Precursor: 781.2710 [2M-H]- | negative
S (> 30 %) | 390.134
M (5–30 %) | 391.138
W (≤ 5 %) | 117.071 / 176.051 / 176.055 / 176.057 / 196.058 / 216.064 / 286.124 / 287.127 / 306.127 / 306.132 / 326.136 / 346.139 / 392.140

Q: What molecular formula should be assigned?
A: C21H20F3NO3
Q: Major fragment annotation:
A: 326.136 C20H18F2NO-; 286.124 C20H16NO-; 216.064 C10H9F3NO-
Q: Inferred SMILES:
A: O=C(O)C1CN(C(=O)c2ccccc2CCC(F)(F)F)CC1c1ccccc1
Q: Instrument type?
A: Bruker timsTOF Pro 2
Q: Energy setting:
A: 40 eV
Q: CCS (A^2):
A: 271.4
